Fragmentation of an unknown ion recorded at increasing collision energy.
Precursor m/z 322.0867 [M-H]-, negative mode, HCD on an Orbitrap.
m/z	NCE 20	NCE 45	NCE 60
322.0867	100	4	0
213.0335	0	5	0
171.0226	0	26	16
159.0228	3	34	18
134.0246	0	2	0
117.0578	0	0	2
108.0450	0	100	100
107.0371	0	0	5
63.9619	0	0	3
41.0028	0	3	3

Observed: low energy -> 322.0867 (C14H16N3O4S-) base peak; high energy -> 108.0450 (C6H6NO-) base peak.
1. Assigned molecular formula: C14H17N3O4S
2. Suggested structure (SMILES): CC1=NS(=O)(=O)NC(C)=C1CCC(=O)Nc1ccc(O)cc1
